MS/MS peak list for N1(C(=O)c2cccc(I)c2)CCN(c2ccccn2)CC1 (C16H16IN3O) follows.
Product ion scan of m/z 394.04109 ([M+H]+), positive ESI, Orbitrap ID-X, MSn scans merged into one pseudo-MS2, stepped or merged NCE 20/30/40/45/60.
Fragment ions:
tall, above 30% of base peak: 394.04059 [C16H17IN3O+]	230.93071 [C7H4IO+] | medium, 5-30%: 273.97252 [C9H9INO+]	220.94579	162.10257 [C9H12N3+]	121.07595 [C7H9N2+]	94.04124	76.03063 [C6H4+]
